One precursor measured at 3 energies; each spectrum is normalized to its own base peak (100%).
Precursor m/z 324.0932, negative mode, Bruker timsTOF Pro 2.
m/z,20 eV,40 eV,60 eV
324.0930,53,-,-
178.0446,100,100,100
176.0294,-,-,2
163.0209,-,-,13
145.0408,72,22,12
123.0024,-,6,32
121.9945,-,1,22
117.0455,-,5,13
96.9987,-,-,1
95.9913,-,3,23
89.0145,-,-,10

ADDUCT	[M-H]-
FORMULA	C16H15N5OS
SMILES	CCc1nc(NCc2ccc3[nH]c(=O)[nH]c3c2)c2ccsc2n1
